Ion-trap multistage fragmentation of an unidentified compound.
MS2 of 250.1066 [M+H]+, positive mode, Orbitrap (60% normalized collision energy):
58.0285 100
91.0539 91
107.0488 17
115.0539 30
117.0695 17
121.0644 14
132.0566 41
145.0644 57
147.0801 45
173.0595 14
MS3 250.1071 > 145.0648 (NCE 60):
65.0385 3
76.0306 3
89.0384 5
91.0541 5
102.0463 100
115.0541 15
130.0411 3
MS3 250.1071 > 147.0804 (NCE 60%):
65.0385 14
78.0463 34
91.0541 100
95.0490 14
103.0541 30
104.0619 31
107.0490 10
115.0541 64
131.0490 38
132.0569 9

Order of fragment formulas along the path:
C13H16NO4+ -(C3H7NO3)-> C10H9O+
C13H16NO4+ -(C3H5NO3)-> C10H11O+
1. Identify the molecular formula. C13H15NO4
2. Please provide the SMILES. COc1ccc(C2C(C(=O)O)CC(=O)N2C)cc1
3. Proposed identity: 2-(4-methoxyphenyl)-1-methyl-5-oxopyrrolidine-3-carboxylic acid
